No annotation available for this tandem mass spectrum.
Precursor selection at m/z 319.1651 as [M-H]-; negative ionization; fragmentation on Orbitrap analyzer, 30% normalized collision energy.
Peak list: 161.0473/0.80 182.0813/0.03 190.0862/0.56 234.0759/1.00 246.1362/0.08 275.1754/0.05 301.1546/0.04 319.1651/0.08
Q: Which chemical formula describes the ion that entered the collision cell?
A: C17H23N2O4-
Q: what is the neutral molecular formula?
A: C17H24N2O4
Q: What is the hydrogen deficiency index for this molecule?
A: 7
Q: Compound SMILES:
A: CCOc1ccc(NC(=O)CC(C(=O)O)N2CCCCC2)cc1
